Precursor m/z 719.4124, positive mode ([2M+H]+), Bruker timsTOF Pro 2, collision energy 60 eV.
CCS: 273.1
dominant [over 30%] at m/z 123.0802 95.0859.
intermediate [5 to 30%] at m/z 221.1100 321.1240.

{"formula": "C20H26FN3O2", "groups": "amide; pyridine; piperidine; aryl fluoride", "smiles": "C1CCCC2(C(=O)NC3CCN(C(=O)c4ccncc4F)C(C)C3)CC12"}
